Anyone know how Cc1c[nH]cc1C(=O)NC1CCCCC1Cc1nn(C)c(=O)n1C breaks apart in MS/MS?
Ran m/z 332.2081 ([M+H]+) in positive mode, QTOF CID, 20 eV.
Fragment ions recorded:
108.0451 100 C6H6NO+
208.1456 19 C11H18N3O+
225.1720 89 C11H21N4O+
251.1507 12 C12H19N4O2+
332.2089 54 C17H26N5O2+
